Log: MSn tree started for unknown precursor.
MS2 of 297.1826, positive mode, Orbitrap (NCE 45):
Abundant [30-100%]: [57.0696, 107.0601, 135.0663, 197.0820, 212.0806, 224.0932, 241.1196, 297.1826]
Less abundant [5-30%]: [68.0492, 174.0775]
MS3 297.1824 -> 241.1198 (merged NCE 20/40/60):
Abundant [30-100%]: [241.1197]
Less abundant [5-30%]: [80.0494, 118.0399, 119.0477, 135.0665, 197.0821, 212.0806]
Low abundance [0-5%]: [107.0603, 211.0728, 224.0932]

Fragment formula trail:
C16H21N6+ -(C4H8)-> C12H13N6+
What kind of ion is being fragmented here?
[M+H]+
Determine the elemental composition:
C16H20N6
Molecular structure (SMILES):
C1CC1c1c(Nc2ncnc3[nH]ccc23)cnn1CC(C)C
